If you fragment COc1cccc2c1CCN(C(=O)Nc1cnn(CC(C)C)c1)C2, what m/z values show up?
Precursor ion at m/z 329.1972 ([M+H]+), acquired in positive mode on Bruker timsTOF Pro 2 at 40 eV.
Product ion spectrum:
82.041	21
91.055	29
105.070	63
110.035	999
117.057	26
117.070	20
132.081	63
135.081	375
144.081	23
147.081	91
164.107	224
166.098	284
172.076	57
175.063	96
190.087	127
Collision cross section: 191.6
